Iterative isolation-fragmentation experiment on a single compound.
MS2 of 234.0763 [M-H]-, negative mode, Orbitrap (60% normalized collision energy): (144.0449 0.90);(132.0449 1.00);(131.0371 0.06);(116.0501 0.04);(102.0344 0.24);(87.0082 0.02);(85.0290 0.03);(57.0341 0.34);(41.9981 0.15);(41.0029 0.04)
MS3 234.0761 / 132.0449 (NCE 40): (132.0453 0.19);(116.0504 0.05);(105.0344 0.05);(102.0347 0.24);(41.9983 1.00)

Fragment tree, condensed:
C12H12NO4-, minus C4H6O3 gives C8H6NO-
Question: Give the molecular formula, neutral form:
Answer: C12H13NO4
Question: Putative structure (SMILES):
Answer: CC(O)(CN1Cc2ccccc2C1=O)C(=O)O
